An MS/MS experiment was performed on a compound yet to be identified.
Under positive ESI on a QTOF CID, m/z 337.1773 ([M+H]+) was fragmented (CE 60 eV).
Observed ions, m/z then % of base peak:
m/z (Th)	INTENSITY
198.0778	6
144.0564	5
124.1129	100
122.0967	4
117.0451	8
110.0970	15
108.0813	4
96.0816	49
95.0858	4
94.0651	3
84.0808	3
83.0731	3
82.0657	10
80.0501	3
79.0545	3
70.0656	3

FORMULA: C18H20N6O
SMILES: c1cnn(-c2ccc(-c3noc(C45CCCN(CCC4)C5)n3)cn2)c1
